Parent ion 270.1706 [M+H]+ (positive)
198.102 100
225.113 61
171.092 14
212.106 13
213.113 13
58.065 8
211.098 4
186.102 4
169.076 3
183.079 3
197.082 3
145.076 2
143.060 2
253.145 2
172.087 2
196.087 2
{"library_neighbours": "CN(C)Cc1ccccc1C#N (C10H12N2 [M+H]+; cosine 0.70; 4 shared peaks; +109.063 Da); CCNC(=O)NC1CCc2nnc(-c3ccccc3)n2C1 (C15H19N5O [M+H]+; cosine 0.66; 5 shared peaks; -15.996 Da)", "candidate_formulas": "C7H23N7O2S (-0.3 ppm), C15H19N5 (-2.7 ppm), C12H25F2NOS (+3.1 ppm); 5 CHNOPSFCl formulas within 5 ppm", "formula": "C15H19N5", "smiles": "Cc1ccc2nc(NCCCN)c3ncc(C)n3c2c1", "instrument": "Orbitrap ID-X", "collision_energy": "NCE 60"}
